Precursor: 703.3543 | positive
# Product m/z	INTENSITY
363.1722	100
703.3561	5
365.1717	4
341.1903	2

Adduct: [2M+Na]+
Formula: C17H28N2O3S
Precursor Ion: C34H56N4NaO6S2+
Instrument: Bruker timsTOF Pro 2
Collision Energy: 20/40/60 eV combined
Ccs: 252.3
